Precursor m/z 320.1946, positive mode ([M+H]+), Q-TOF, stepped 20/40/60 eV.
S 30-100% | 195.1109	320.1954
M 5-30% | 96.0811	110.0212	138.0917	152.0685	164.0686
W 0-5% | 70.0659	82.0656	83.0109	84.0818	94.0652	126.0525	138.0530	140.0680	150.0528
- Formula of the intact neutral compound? C15H24F3N3O
- Tentative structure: CC(C)(C)c1cnc(CN2CCCN(CC(F)(F)F)CC2)o1
